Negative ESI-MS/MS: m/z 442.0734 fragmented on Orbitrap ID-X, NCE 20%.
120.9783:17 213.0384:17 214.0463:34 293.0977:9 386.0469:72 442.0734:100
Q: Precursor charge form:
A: [M-H]-
Q: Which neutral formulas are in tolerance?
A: C25H14FNO6 (+0.4 ppm), C16H16F3N7OS2 (-0.7 ppm), C28H14ClN3O (-4.2 ppm), C23H14ClN5O3 (+4.9 ppm), C10H27ClN5O6PS2 (-5.0 ppm); 146 CHNOPSFCl formulas within 5 ppm
Q: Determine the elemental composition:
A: C16H16F3N7OS2
Q: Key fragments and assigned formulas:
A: 386.0469 C13H11F3N7S2-
Q: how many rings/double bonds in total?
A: 11
Q: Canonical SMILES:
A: CCC(=O)N(c1nnc(Sc2nn3c(C(F)(F)F)nnc3c(C)c2C)s1)C1CC1
